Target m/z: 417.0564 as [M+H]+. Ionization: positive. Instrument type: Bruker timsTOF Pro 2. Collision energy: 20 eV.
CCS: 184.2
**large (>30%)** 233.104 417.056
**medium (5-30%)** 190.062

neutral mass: 416.0484
precursor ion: C18H18BrN4O3+
fragments: 233.104 C11H13N4O2+, 190.062 C9H8N3O2+
formula: C18H17BrN4O3
rdbe: 12
groups: amide; benzene ring; pyrazole; aryl bromide
smiles: Cc1oc(-c2cnn(C)c2)nc1C(=O)N1CCOc2ccc(Br)cc2C1
